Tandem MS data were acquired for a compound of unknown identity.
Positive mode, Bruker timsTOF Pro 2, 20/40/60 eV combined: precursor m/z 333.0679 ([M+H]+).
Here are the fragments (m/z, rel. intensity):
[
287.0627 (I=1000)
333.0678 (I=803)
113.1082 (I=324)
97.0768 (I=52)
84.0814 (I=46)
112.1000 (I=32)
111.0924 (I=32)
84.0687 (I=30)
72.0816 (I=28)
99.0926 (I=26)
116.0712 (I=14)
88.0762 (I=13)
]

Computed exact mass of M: 332.0598
Which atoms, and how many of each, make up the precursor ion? C13H18ClN2O4S+
Give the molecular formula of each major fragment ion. 287.0627 C12H16ClN2O2S+, 113.1082 C6H13N2+, 97.0768 C5H9N2+
Based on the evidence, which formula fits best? C13H17ClN2O4S
What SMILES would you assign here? CC(C(=O)O)N1CCN(S(=O)(=O)c2ccc(Cl)cc2)CC1
